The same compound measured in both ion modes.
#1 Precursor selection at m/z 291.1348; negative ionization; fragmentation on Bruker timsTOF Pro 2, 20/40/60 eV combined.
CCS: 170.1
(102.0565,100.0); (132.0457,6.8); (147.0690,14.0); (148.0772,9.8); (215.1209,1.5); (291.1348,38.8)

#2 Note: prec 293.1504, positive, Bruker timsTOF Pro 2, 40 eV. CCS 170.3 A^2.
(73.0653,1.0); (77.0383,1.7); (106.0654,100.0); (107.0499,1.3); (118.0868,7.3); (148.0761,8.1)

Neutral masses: 292.1421 from 291.1348 as [M-H]-, 292.1431 from 293.1504 as [M+H]+.
1. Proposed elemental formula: C15H20N2O4
2. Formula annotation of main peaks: from the [M-H]- precursor, 148.0772 C9H10NO-; 147.0690 C9H9NO-; 132.0457 C8H6NO-; 102.0565 C4H8NO2-
3. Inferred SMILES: COC(=O)C(C)(C)NC(=O)Cc1ccc(NC(C)=O)cc1
